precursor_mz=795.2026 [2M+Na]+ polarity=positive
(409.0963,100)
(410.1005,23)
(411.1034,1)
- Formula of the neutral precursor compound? C23H15FN2O3
- Instrument: Bruker timsTOF Pro 2
- Which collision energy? 20 eV
- Collision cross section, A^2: 267.7
